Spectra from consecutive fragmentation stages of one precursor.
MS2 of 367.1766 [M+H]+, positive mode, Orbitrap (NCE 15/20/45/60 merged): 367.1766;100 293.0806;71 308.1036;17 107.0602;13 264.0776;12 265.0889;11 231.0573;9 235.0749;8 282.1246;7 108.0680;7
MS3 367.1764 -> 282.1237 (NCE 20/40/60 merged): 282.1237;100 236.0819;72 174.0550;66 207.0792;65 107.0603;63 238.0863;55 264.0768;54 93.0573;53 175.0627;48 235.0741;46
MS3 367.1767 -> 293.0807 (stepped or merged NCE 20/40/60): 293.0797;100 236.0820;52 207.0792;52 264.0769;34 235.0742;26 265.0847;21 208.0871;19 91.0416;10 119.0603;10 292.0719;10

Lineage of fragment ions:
C20H23N4O3+ -(C4H7NO)-> C16H16N3O2+
Formula: C20H22N4O3
Class: Organoheterocyclic compounds > Diazanaphthalenes > Benzodiazines
Smiles: CCCNC(=O)N1N=C(c2ccc(N)cc2)c2cc3c(cc2C1C)OCO3
